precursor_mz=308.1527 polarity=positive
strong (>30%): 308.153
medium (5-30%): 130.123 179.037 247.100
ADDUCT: [M+H]+
FORMULA: C16H22ClN3O
FRAGMENTS: 247.100 C14H16ClN2+, 179.037 C9H8ClN2+, 130.123 C7H16NO+
SMILES: CC(CCCNCCO)Nc1ccnc2cc(Cl)ccc12
NAME: Cletoquine
INSTRUMENT: Orbitrap ID-X
COLLISION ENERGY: NCE 20
